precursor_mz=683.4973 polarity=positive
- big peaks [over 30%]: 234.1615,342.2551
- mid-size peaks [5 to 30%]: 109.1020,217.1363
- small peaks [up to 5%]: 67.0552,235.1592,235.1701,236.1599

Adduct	[2M+H]+
Neutral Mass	341.2467
Formula	C21H31N3O
Precursor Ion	C42H63N6O2+
Fragments	342.2551 C21H32N3O+, 234.1615 C13H20N3O+, 109.1020 C8H13+, 67.0552 C5H7+
Smiles	CCN1CCN(c2ccc(C(=O)NC(C)(C3CC3)C3CC3)cc2)CC1
Name	N-(1,1-dicyclopropylethyl)-4-(4-ethylpiperazin-1-yl)benzamide
Instrument	Bruker timsTOF Pro 2
Collision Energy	40 eV
